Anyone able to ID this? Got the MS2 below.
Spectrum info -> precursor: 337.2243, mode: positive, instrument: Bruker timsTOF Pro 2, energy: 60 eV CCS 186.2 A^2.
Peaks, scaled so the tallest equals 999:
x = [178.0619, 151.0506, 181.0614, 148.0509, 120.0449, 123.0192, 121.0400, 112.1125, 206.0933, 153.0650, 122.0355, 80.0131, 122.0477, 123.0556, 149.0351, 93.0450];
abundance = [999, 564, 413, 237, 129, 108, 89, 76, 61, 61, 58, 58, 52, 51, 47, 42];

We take [M+H]+, so the intact neutral weighs 337.2243 - 1.0073 = 336.2170 Da.
Formula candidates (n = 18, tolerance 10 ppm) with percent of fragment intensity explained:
C10H28N10OS +0.6 ppm, 51%
C17H28N4O3 +2.6 ppm, 98%
C12H29ClN8O +5.2 ppm, 39%
On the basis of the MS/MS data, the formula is C17H28N4O3 (+2.6 ppm; 6 rings and double bonds).
Taking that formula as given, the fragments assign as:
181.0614 C8H9N2O3+, loss of C9H20N2
178.0619 C8H8N3O2+, loss of C9H21NO
151.0506 C7H7N2O2+, loss of C10H22N2O
148.0509 C7H6N3O+, loss of C10H23NO2
123.0192 C5H3N2O2+, loss of C12H26N2O
121.0400 C6H5N2O+, loss of C11H24N2O2
112.1125 C7H14N+, loss of C10H15N3O3
Fragments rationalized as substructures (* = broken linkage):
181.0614 *C(=O)c1ccc(=O)n(CCOC)n1
151.0506 *c1ccc(=O)n(CCOC)n1
123.0192 *C(=O)c1ccc(=O)n(*)n1
121.0400 *CCn1nc(*)ccc1=O
Pretty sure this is COCCn1nc(C(=O)NCCCN2CCC(C)CC2)ccc1=O - formula checks out as C17H28N4O3.
